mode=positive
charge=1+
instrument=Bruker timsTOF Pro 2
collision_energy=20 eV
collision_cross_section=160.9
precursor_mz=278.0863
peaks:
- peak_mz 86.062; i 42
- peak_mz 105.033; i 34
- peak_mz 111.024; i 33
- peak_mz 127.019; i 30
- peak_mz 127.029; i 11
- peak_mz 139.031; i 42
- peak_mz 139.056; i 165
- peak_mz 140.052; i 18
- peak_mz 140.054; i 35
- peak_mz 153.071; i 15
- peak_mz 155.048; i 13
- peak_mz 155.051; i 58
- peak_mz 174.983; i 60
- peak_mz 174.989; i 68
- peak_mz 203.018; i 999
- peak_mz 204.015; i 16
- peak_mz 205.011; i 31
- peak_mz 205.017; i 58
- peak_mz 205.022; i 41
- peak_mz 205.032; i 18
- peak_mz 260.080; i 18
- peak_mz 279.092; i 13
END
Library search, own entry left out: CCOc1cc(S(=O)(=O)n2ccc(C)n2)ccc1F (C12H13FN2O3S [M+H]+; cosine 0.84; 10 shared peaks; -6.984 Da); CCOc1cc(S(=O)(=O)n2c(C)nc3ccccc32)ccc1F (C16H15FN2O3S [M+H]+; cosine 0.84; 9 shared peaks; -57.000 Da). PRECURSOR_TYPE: [M+H]+. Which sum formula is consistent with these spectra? C11H16FNO4S. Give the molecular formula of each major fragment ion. 205.022 C7H8FNO3S+; 203.018 C8H8FO3S+; 139.056 C8H8FO+; 139.031 C3H9NO3S+; 105.033 C7H5O+. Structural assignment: c1(S(=O)(=O)NCC(C)O)ccc(F)c(OCC)c1.
